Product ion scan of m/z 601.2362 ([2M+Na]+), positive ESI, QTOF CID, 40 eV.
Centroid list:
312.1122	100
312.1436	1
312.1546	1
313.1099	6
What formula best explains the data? C15H16FN3O2.
